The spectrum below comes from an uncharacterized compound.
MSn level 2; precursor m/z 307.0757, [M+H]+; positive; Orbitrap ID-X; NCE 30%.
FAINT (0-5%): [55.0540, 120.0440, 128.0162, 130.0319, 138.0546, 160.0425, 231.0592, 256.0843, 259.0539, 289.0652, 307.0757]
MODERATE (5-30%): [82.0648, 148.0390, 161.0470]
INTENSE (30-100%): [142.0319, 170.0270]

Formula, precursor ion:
C14H15N2O4S+
If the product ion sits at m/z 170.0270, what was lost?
C7H7NO2
Deduce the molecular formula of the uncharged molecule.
C14H14N2O4S
Unsaturation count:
9
Groups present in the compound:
amide, thioether, benzene ring
Q: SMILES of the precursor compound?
Cc1nc(SCC(=O)Nc2ccc3c(c2)OCO3)oc1C
